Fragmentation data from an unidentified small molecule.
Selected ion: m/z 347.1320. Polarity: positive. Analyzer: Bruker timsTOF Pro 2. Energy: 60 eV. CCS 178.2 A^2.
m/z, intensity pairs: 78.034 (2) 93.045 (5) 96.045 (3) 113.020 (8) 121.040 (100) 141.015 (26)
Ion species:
[M+H]+
Which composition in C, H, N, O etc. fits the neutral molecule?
C17H16F2N4O2
Tentative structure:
O=C(Nc1ccncc1)N1CCN(C(=O)c2ccc(F)cc2F)CC1
